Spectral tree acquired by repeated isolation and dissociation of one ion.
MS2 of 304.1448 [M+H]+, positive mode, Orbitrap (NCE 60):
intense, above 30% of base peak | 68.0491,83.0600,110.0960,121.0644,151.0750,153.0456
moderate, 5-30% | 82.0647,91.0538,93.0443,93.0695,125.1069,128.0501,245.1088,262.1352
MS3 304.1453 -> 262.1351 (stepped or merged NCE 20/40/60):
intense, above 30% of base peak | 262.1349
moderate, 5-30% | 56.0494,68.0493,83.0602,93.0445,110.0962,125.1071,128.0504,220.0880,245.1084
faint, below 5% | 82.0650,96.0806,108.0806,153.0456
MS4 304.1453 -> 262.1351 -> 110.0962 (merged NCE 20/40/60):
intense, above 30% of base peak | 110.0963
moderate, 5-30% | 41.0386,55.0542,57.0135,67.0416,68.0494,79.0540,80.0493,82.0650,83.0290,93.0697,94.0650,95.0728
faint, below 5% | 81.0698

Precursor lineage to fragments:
C16H19FN3O2+ -(C2H2O)-> C14H17FN3O+ -(C7H5FN2O)-> C7H12N+
{"formula": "C16H18FN3O2", "smiles": "c12cc(F)ccc1nc(N1C(C)CC3CN(C(C)=O)CC31)o2"}
